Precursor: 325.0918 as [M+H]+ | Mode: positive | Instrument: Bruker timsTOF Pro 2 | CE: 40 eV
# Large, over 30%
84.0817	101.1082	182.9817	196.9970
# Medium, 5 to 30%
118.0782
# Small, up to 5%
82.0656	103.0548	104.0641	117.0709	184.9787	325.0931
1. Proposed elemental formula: C15H21BrN2O
2. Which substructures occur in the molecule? amide, primary amine, benzene ring, pyrrolidine, aryl bromide
3. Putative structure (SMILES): Cc1cc(CCC(=O)N2CCC(CN)C2)ccc1Br
4. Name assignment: 1-[3-(aminomethyl)pyrrolidin-1-yl]-3-(4-bromo-3-methylphenyl)propan-1-one
